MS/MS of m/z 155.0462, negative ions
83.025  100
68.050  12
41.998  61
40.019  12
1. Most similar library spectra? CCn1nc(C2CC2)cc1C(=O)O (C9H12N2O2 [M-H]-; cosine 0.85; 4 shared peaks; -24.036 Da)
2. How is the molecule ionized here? [M-H]-
3. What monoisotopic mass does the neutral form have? 156.0535
4. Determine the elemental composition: C6H8N2O3
5. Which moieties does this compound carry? carboxylic acid, imidazole
6. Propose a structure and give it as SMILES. CCn1c(C(=O)O)c[nH]c1=O
7. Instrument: Orbitrap ID-X
8. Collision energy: NCE 60%
